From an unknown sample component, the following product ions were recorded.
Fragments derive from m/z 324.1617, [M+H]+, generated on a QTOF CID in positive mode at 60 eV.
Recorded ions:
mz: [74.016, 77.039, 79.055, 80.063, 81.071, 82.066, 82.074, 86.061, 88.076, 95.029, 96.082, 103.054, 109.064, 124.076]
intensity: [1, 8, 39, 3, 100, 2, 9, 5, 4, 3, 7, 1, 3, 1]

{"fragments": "96.082 C6H10N+, 88.076 C4H10NO+, 86.061 C4H8NO+, 81.071 C6H9+, 79.055 C6H7+, 77.039 C6H5+", "diagnostic_ions": "77.039 = phenyl", "formula": "C17H22FNO4", "rdbe": "7", "groups": "carboxylic acid, amide, benzene ring, aryl fluoride", "smiles": "c1cc(F)ccc1OC(C)(C)C(=O)NC1CCC(C(=O)O)CC1"}
